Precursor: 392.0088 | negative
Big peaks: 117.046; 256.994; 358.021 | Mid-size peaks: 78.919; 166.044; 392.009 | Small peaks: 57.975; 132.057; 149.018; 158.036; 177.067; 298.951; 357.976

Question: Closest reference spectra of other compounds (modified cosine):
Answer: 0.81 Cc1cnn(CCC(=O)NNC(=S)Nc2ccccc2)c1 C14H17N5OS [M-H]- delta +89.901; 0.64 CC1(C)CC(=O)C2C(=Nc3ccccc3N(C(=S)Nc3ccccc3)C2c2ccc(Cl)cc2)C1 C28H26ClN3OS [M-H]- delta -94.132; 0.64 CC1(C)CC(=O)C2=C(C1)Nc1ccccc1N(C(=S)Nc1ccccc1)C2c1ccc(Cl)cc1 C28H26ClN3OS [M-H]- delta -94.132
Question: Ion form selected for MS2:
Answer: [M-H]-
Question: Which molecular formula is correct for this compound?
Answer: C16H16BrN3O2S
Question: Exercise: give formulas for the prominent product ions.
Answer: 256.994 C9H10BrN2O2-; 166.044 C7H8N3S-; 78.919 Br-
Question: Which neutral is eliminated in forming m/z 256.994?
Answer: C7H5NS
Question: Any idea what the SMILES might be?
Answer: COc1ccc(CC(=O)NNC(=S)Nc2ccccc2)cc1Br
Question: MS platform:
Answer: Orbitrap ID-X
Question: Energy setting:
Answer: 20% (normalized)
